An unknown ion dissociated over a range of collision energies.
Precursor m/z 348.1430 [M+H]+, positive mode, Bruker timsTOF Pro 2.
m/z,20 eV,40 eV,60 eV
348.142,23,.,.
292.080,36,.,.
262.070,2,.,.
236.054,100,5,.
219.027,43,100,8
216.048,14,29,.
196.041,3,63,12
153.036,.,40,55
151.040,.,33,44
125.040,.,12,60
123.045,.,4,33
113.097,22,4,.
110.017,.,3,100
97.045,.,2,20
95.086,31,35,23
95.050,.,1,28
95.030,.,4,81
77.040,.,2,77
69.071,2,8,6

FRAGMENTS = 292.080 C12H13F3NO4+, 236.054 C9H9F3NO3+, 219.027 C9H6F3O3+, 113.097 C7H13O+, 95.086 C7H11+, 95.050 C6H7O+
FORMULA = C16H20F3NO4
SMILES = N(C(=O)c1cc(OC)ccc1OC(F)(F)F)C1CCOC(C)(C)C1
